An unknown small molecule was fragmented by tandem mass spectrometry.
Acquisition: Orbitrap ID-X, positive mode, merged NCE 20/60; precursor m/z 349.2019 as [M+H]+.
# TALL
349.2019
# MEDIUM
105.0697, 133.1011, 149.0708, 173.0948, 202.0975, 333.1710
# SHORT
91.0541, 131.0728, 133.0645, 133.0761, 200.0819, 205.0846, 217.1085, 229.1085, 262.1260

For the [M+H]+ case the neutral comes to 349.2019 - 1.0073 = 348.1946 Da.
Formula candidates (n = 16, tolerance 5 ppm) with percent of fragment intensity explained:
C21H24N4O -1.1 ppm, 93%
C13H26ClFN8 -1.9 ppm, 79%
C18H25FN4O2 -4.4 ppm, 87%
Assigned: C21H24N4O; ppm error -1.1; rings + double bonds 12.
Going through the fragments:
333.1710 C20H21N4O+, loss of CH4
229.1085 C12H13N4O+, loss of C9H12
217.1085 C11H13N4O+, loss of C10H12
202.0975 C11H12N3O+, loss of C10H13N
173.0948 C10H11N3+, loss of C11H14NO
133.1011 C10H13+, loss of C11H12N4O
105.0697 C8H9+, loss of C13H16N4O
Substructures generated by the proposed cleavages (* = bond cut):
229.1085 *CNC(=O)c1ccc(-n2nc(C)cc2C)nc1
217.1085 *NC(=O)c1ccc(-n2nc(C)cc2C)nc1
202.0975 *C(=O)c1ccc(-n2nc(C)cc2C)nc1
173.0948 *c1ccc(-n2nc(C)cc2C)nc1
Compound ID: 6-(3,5-DIMETHYL-1H-PYRAZOL-1-YL)-N-{[4-(PROPAN-2-YL)PHENYL]METHYL}PYRIDINE-3-CARBOXAMIDE; molecular formula C21H24N4O; SMILES c1cc(C(C)C)ccc1CNC(=O)c1ccc(-n2nc(C)cc2C)nc1
